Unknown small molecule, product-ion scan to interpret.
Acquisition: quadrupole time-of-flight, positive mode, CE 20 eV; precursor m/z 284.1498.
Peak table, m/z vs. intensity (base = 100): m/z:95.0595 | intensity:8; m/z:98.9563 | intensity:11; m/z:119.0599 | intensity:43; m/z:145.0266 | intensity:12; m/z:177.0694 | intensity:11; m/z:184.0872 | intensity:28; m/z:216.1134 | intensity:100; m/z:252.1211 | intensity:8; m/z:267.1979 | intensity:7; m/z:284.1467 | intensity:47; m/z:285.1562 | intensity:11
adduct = [M+H]+
formula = C15H17N5O
smiles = COC1CC(c2ncc[nH]2)N(c2ccc(C#N)c(C)n2)C1
